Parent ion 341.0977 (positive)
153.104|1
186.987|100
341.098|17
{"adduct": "[M+H]+", "neutral_mass": "340.0899", "formula": "C14H21BrN4O", "precursor_ion": "C14H22BrN4O+", "fragments": "186.987 C6H8BrN2+", "groups": "lactam; tertiary amine; piperidine; pyrazole; aryl bromide", "smiles": "Cc1nn(C)c(CN2CCCC3C(=O)N(C)CC32)c1Br", "instrument": "Bruker timsTOF Pro 2", "collision_energy": "20 eV", "ccs": "166.0"}
